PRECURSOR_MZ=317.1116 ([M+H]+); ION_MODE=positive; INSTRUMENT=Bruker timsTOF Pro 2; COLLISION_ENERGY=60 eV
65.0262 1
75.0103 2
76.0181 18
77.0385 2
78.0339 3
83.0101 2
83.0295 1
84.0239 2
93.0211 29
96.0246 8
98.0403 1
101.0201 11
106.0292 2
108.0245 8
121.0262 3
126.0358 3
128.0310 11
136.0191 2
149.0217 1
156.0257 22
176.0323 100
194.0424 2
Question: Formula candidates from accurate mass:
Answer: C15H19F2O3P (+1.1 ppm), C14H15F3N2O3 (+2.7 ppm), C11H16N4O7 (+7.7 ppm); 60 CHNOPSFCl formulas within 10 ppm
Question: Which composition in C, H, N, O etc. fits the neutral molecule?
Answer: C14H15F3N2O3
Question: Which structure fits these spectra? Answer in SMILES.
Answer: O=C(c1ccc(OCC(F)(F)F)cn1)N1CC(O)C2(CC2)C1
